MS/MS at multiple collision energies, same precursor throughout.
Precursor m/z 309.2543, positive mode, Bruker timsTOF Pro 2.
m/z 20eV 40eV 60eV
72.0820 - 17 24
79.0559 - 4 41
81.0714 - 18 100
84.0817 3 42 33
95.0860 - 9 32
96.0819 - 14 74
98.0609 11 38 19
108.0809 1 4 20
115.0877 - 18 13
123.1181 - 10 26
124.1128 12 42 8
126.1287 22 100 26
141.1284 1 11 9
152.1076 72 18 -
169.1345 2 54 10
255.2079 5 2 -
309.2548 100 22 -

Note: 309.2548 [C18H33N2O2+] is the top peak at low CE, replaced by 81.0714 [C6H9+] once the energy is high.
Q: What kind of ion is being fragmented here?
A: [M+H]+
Q: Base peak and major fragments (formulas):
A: 169.1345 C9H17N2O+, 152.1076 C9H14NO+, 141.1284 C9H17O+, 126.1287 C8H16N+, 124.1128 C8H14N+, 123.1181 C9H15+, 115.0877 C5H11N2O+, 108.0809 C7H10N+
Q: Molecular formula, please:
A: C18H32N2O2
Q: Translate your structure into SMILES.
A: C1CCC1N(CC1CC1)C(=O)NCC(C)(C)C1CCOCC1
Q: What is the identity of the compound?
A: 3-cyclobutyl-3-(cyclopropylmethyl)-1-[2-methyl-2-(oxan-4-yl)propyl]urea
